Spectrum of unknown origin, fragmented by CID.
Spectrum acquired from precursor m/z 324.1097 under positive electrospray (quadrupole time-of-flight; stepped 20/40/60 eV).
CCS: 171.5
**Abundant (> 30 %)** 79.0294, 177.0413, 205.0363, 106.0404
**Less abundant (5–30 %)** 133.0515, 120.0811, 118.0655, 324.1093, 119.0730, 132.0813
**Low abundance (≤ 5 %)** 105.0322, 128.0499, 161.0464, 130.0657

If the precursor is [M+H]+, then M = 324.1097 - 1.0073 = 323.1024 Da.
The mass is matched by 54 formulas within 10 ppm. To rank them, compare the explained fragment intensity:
C13H14FN5O4 -1.7 ppm, 100%
C16H13N5O3 +1.8 ppm, 100%
C11H14ClN9O +4.5 ppm, 81%
C10H14N9O2P +5.0 ppm, 81%
C14H15F2N5S +2.5 ppm, 79%
Tied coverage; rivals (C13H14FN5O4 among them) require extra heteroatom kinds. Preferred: C16H13N5O3, +1.8 ppm, RDBE 13.
What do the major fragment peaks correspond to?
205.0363 C8H5N4O3+, loss of C8H9N
177.0413 C7H5N4O2+, loss of C9H9NO
133.0515 C6H5N4+, loss of C10H9NO3
132.0813 C9H10N+, loss of C7H4N4O3
120.0811 C8H10N+, loss of C8H4N4O3
119.0730 C8H9N+, loss of C8H5N4O3
118.0655 C8H8N+, loss of C8H6N4O3
79.0294 C4H3N2+, loss of C12H11N3O3
Fragment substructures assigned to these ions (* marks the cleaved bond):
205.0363 *C(=O)Cn1c(-c2ncccn2)noc1=O
177.0413 *Cn1c(-c2ncccn2)noc1=O
120.0811 *N1CCc2ccccc21
119.0730 *N1CCc2ccccc21
Hence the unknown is O=C(Cn1c(-c2ncccn2)noc1=O)N1CCc2ccccc21, corresponding to C16H13N5O3.
